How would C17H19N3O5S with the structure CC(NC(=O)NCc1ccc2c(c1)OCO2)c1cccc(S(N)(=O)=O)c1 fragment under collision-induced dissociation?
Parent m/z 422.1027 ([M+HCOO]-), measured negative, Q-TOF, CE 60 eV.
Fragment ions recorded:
182.028|999 C8H8NO2S-;135.092|564 C8H11N2-;199.054|225 C8H11N2O2S-;199.059|98;146.047|90;197.039|78 C8H9N2O2S-;199.052|75;156.011|68 C6H6NO2S-;146.023|66;118.066|61 C8H8N-
